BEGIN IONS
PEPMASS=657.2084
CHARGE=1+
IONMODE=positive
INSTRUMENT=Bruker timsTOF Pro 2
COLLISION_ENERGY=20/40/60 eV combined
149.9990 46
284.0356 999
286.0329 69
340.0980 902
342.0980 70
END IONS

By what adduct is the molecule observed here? [2M+Na]+
Calculate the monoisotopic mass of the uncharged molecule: 317.1086
Assign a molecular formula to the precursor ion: C34H38N2NaO6S2+
Which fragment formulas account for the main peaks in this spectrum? 340.0980 C17H19NNaO3S+, 284.0356 C13H11NNaO3S+, 149.9990 C5H5NNaOS+
Which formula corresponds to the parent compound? C17H19NO3S
Structure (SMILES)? CC(C)(C)OC(=O)C(NC(=O)c1cccs1)c1ccccc1
